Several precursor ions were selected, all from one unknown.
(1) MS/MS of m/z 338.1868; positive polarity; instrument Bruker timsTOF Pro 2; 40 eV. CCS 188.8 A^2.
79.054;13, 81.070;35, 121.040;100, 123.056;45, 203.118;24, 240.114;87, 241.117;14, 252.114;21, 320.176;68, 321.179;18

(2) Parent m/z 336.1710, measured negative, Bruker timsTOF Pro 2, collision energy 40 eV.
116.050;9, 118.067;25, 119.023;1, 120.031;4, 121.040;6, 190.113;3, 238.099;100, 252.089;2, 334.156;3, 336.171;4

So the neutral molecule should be 337.1795 from 338.1868 as [M+H]+, 337.1783 from 336.1710 as [M-H]-.
1. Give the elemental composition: C20H23N3O2
2. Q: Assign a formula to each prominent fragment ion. from the [M-H]- precursor, 238.099 C14H12N3O-, 121.040 C6H5N2O-, 120.031 C6H4N2O-, 118.067 C8H8N-, 116.050 C8H6N-
3. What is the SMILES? c1(NC2CCCCC2O)ccc(C(=O)N2CCc3ccccc32)cn1
4. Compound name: 2-{[5-(2,3-dihydro-1H-indole-1-carbonyl)pyridin-2-yl]amino}cyclohexan-1-ol
